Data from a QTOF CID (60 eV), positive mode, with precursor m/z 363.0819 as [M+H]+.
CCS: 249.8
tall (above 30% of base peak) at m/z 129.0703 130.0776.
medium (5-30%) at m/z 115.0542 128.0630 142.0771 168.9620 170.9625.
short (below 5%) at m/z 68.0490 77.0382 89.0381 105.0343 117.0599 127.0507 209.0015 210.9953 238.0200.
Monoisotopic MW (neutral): 362.0742
Formula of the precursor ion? C16H20BrN4O+
Give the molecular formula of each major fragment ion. 142.0771 C11H10+, 130.0776 C10H10+, 129.0703 C10H9+, 128.0630 C10H8+, 115.0542 C9H7+
What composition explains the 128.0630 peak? C10H8+
Seeing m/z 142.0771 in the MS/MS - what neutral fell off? C5H10BrN4O
Which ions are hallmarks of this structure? 77.0382 = phenyl
Which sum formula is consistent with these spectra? C16H19BrN4O
Index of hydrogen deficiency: 9
Groups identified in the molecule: tertiary amine, benzene ring, pyrrolidine, aryl bromide
Chemical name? 2-(3-bromophenyl)-1-({5H,6H,8H-[1,2,4]triazolo[3,4-c][1,4]oxazin-3-yl}methyl)pyrrolidine
2D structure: Brc1cccc(C2CCCN2Cc2nnc3n2CCOC3)c1
